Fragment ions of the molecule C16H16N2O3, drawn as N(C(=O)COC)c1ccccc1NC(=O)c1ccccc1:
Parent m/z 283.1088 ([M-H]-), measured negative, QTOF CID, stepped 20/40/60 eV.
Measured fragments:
133.041 = 50 = C7H5N2O- | 161.072 = 3 = C9H9N2O- | 193.077 = 81 = C13H9N2- | 211.088 = 100 = C13H11N2O- | 283.109 = 69 = C16H15N2O3-
